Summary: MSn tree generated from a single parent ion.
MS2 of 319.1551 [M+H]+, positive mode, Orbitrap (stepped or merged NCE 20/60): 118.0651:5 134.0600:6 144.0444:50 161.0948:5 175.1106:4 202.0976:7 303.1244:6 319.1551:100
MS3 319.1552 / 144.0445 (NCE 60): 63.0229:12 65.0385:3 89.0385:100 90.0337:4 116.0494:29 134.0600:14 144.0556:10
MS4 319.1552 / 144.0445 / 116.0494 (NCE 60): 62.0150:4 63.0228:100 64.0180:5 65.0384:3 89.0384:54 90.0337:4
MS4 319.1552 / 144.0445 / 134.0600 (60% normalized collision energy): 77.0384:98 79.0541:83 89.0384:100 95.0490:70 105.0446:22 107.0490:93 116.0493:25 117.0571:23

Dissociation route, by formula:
C19H19N4O+, minus C10H13N3 gives C9H6NO+, minus CO gives C8H6N+
1. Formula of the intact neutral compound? C19H18N4O
2. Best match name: EiM08-38465
3. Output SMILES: CC(C)c1nc2ccc(NC(=O)c3cccc4[nH]ccc34)cc2[nH]1
